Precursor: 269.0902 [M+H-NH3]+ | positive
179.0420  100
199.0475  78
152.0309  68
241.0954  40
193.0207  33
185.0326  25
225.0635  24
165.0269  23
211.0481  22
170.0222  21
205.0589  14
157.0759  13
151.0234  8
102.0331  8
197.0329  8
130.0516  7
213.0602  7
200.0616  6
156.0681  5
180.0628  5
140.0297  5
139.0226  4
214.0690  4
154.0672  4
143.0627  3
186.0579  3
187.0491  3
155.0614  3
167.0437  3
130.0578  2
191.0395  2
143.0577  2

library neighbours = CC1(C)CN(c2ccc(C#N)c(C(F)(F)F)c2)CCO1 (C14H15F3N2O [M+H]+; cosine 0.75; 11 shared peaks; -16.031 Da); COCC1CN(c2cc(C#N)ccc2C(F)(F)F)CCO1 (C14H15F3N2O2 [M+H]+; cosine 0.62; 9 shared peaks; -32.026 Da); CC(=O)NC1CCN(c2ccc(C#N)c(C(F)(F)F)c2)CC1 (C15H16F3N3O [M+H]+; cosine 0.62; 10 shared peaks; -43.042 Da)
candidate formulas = C9H20ClN3O5 (+1.1 ppm), C13H14F3N3O (+2.0 ppm), C10H23NO4S2 (+9.2 ppm), C8H21ClN5O2P (-9.4 ppm), C13H20ClN3S (+9.9 ppm); 30 CHNOPSFCl formulas within 10 ppm
formula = C13H14F3N3O
fragments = 199.0475 C9H6F3N2+, 179.0420 C9H5F2N2+, 152.0309 C8H4F2N+
rdbe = 7
smiles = CC(C)(CNc1ccc(C#N)c(C(F)(F)F)c1)C(N)=O
instrument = Bruker timsTOF Pro 2
collision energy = 40 eV
ccs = 162.7
